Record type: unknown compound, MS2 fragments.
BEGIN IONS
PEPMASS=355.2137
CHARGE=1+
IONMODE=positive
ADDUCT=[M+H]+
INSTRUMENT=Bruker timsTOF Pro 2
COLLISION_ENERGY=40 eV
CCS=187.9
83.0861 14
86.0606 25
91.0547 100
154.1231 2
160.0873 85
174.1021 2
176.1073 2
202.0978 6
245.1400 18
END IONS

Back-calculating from [M+H]+, 355.2137 - 1.0073 yields a neutral mass of 354.2064 Da.
Mass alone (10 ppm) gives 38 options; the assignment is C20H26N4O2, error +2.4 ppm, RDBE 10.
The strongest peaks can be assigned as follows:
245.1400 C13H17N4O+, loss of C7H10O
202.0978 C11H12N3O+, loss of C9H15NO
160.0873 C9H10N3+, loss of C11H17NO2
91.0547 C7H7+, loss of C13H20N4O2; benzyl/tropylium
86.0606 C4H8NO+, loss of C16H19N3O
83.0861 C6H11+, loss of C14H16N4O2
Record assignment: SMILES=CC1(C)CC(C(=O)N2CCOCC2c2ncnn2Cc2ccccc2)C1; formula=C20H26N4O2
